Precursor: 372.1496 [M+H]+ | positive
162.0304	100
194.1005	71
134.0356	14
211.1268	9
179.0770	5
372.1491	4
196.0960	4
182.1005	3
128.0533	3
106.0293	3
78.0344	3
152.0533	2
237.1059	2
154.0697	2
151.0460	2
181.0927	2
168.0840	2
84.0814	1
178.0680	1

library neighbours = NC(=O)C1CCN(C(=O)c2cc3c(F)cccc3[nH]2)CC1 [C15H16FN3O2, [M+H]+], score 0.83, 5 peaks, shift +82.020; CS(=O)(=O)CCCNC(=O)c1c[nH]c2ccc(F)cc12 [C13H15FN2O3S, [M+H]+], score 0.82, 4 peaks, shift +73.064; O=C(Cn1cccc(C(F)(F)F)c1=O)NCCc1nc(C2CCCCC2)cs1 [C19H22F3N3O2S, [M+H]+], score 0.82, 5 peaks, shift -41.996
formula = C18H21N5O2S
fragments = 211.1268 C11H19N2S+, 194.1005 C11H16NS+, 182.1005 C10H16NS+, 179.0770 C10H13NS+, 162.0304 C7H4N3O2+, 134.0356 C6H4N3O+
smiles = C(=O)(c1ccc2n[nH]c(=O)n2c1)N1CCCC(c2nc(C(C)C)cs2)C1
instrument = Bruker timsTOF Pro 2
collision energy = 40 eV
ccs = 189.0
